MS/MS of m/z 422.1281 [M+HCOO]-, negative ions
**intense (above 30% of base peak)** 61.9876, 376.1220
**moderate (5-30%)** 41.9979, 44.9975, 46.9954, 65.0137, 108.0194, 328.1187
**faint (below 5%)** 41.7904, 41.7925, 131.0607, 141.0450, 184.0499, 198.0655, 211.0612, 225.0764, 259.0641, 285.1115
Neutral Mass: 377.1310
Formula: C20H19N5OS
Fragments: 376.1220 C20H18N5OS-; 328.1187 C19H14N5O-; 46.9954 CH3S-
Neutral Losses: CH2O2 (formic acid from the adduct) to 376.1220
Smiles: Cc1cccc(-c2noc(-c3c(SC)nn(Cc4ccccc4)c3N)n2)c1
Instrument: Orbitrap ID-X
Collision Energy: NCE 15/20/60 merged
